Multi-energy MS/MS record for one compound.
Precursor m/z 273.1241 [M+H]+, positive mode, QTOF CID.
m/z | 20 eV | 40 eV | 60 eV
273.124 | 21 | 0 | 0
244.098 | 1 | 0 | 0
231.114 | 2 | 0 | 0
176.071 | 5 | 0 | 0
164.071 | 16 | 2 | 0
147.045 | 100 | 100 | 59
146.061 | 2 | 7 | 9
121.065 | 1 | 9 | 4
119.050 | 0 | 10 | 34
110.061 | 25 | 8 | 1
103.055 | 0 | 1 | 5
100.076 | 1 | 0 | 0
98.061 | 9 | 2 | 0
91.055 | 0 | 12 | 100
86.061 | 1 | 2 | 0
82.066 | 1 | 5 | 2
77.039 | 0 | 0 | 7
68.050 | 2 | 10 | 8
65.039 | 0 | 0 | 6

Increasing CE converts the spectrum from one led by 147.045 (C9H7O2+) to one led by 91.055 (C7H7+).
1. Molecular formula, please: C15H16N2O3
2. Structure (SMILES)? c12ccc(C(=O)NCc3c(C)noc3C)cc1CCO2
